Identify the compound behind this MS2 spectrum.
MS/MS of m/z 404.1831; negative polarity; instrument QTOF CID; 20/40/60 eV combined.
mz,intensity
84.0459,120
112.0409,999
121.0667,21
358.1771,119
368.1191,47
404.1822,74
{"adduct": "[M+HCOO]-", "formula": "C19H25N3O4", "smiles": "c1cc(OCC(=O)N2CC(N3CC(C(=O)NC)CC3=O)C2)c(C)cc1C"}
